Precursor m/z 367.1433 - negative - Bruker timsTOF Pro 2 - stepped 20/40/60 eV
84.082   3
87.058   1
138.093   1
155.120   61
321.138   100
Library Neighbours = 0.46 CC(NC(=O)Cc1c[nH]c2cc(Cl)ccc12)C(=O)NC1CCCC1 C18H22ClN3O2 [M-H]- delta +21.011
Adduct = [M+HCOO]-
Candidate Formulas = C17H23ClN2O2 (+0.9 ppm), C13H21F3N4S (+3.7 ppm), C12H23ClF4N2O (+4.9 ppm), C9H20FN8O2P (+6.2 ppm), C12H20F6N2O (-9.0 ppm); 38 CHNOPSFCl formulas within 10 ppm
Formula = C17H23ClN2O2
Groups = amide, benzene ring, aryl chloride
Smiles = CC(NC(=O)CCc1ccccc1Cl)C(=O)NC1CCCC1
